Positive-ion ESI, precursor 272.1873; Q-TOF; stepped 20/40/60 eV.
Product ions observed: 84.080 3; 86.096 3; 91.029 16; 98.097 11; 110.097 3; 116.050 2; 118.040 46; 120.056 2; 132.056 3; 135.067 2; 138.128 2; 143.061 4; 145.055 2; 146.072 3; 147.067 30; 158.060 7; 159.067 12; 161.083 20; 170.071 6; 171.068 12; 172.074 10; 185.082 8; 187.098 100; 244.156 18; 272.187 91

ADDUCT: [M+H]+
NEUTRAL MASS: 271.1797
FORMULA: C15H21N5
SMILES: N#Cc1ccc(N2CCC(N3CCCCC3)C2)nc1N
